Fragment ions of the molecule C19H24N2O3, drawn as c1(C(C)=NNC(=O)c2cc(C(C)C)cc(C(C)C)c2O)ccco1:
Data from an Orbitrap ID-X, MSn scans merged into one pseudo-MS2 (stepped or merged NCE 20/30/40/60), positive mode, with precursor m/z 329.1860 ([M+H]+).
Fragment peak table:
125.0707 999
329.1861 924
205.1223 907
81.0332 607
53.0385 411
151.0500 321
108.0442 300
94.0286 193
67.0540 163
97.0757 154
57.0445 149
